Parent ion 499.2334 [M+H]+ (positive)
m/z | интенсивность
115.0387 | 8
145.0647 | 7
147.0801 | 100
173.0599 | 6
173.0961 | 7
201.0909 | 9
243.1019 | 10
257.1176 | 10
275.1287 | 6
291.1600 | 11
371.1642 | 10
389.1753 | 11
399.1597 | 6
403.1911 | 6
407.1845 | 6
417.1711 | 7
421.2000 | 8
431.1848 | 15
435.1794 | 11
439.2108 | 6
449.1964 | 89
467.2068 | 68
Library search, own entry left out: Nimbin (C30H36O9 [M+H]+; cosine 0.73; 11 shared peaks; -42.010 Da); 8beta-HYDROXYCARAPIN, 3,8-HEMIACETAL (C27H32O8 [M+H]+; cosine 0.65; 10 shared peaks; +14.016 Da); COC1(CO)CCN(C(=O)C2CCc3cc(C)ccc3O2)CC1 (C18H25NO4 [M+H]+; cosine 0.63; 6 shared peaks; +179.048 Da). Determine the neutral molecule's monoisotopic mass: 498.2254. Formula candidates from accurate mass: C28H34O8 (+1.5 ppm), C20H38F4O7S (-2.6 ppm), C14H37ClFN8O6P (+3.0 ppm); 137 CHNOPSFCl formulas within 5 ppm. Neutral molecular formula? C28H34O8. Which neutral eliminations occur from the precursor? CH4O (methanol) to 467.2068. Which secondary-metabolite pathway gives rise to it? Terpenoids; Triterpenoids; Limonoids. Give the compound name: Deacetylnimbin. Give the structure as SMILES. COC(=O)CC1C2(C)C3=C(C)C(c4ccoc4)CC3OC2C(O)C2C(C)(C(=O)OC)C=CC(=O)C21C. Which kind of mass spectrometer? Orbitrap ID-X. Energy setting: 20% (normalized).
